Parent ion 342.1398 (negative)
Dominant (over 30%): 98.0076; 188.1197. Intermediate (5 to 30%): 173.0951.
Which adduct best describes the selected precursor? [M-H]-. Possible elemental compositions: C17H21N5OS (+1.2 ppm), C14H19F6N3 (-3.6 ppm), C15H26N3O2PS (-3.7 ppm), C14H19F2N5O3 (+4.3 ppm), C12H27FN3O3PS (-7.0 ppm); 49 CHNOPSFCl formulas within 10 ppm. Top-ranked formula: C17H21N5OS. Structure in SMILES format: Cc1csc(CNC(=O)c2cc(C(C)C)nc3c2c(C)nn3C)n1. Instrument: Bruker timsTOF Pro 2. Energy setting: 40 eV. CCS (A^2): 191.3.
